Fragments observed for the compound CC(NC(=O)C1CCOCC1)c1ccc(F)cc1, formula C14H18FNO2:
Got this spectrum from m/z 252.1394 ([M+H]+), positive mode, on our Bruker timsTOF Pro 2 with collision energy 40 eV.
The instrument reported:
# LARGE
103.0549, 123.0614 [C8H8F+]
# MEDIUM
77.0393, 85.0655 [C5H9O+]
